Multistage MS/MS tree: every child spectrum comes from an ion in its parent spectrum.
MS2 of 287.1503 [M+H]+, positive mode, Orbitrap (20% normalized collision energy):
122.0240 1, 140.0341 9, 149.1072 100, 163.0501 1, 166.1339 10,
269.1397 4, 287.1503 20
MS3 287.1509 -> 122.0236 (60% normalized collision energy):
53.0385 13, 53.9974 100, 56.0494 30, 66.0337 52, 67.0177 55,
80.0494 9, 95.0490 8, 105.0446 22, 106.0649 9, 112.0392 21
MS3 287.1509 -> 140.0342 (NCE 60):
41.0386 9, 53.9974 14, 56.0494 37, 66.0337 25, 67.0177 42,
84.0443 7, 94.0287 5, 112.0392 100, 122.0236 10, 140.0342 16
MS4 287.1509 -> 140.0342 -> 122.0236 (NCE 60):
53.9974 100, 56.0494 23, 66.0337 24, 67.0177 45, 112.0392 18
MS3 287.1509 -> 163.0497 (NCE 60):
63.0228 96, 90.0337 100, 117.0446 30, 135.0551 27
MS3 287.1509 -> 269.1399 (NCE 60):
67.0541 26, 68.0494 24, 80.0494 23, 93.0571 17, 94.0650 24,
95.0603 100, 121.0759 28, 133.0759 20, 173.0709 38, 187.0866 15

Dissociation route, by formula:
C15H19N4O2+ -(C9H15N3)-> C6H4NO2+
C15H19N4O2+ -(C7H12N2)-> C8H7N2O2+
C15H19N4O2+ -(H2O)-> C15H17N4O+
FORMULA: C15H18N4O2
SMILES: Cn1nccc1C1CCCCN1C(=O)c1ccc[nH]c1=O
